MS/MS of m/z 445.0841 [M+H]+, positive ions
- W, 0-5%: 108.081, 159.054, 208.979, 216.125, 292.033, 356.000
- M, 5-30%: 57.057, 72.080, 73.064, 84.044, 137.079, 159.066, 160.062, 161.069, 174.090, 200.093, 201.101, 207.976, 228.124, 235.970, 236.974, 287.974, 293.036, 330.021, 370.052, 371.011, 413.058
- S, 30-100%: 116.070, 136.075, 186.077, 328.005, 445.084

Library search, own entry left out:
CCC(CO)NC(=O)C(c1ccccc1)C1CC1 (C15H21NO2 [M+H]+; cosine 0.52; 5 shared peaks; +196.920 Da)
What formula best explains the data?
C15H21IN6O2
Formula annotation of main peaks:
371.011 C11H12IN6O+, 370.052 C13H17IN5+, 328.005 C10H11IN5+, 200.093 C10H10N5+, 116.070 C5H10NO2+
Rings/DBs:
8
Please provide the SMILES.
COC(=O)NC(C)CNc1nccc(-c2cn(C(C)C)nc2I)n1
Instrument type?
Orbitrap ID-X
Collision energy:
NCE 20/45/60 merged
